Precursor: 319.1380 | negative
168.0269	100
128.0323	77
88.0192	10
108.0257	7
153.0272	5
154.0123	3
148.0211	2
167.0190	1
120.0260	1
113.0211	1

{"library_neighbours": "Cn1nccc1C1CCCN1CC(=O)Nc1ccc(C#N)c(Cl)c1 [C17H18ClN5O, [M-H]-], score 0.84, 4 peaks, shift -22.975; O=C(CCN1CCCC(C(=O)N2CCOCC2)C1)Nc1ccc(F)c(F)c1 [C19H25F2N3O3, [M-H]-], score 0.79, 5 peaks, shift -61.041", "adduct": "[M-H]-", "formula": "C16H18F2N4O", "smiles": "Cn1nccc1C1CCCN1CC(=O)Nc1ccc(F)c(F)c1", "instrument": "Bruker timsTOF Pro 2", "collision_energy": "60 eV", "ccs": "174.3"}
